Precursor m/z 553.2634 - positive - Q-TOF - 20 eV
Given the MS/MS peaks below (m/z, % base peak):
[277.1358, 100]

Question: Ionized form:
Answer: [2M+H]+
Question: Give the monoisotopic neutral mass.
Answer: 276.1274
Question: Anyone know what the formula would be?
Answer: C15H17FN2O2
